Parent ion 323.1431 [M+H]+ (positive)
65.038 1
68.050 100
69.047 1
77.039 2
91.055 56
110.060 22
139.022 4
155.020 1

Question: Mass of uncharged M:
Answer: 322.1351
Question: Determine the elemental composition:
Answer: C16H22N2O3S
Question: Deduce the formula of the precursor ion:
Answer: C16H23N2O3S+
Question: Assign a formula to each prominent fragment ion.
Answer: 110.060 C6H8NO+, 91.055 C7H7+, 68.050 C4H6N+
Question: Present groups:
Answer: sulfone, secondary amine, benzene ring
Question: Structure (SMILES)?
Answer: Cc1noc(C)c1CNC(C)CS(=O)(=O)c1ccc(C)cc1
Question: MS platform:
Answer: Bruker timsTOF Pro 2
Question: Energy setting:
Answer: 60 eV
Question: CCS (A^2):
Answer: 178.4
